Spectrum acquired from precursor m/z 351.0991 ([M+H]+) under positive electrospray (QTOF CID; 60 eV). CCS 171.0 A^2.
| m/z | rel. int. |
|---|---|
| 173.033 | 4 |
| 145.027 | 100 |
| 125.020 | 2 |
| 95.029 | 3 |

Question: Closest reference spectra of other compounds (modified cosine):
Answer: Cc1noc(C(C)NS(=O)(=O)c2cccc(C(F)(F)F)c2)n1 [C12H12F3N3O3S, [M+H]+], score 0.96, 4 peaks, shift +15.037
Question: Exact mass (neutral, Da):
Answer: 350.0912
Question: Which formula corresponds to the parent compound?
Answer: C14H17F3N2O3S
Question: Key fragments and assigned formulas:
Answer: 145.027 C7H4F3+
Question: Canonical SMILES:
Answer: CN(C)C(=O)C1CCCN1S(=O)(=O)c1cccc(C(F)(F)F)c1
Question: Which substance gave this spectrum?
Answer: N,N-dimethyl-1-[3-(trifluoromethyl)benzenesulfonyl]pyrrolidine-2-carboxamide
